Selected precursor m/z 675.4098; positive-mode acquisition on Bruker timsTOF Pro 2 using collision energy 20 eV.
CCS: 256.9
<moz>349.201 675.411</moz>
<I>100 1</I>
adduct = [2M+Na]+
neutral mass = 326.2107
formula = C19H26N4O
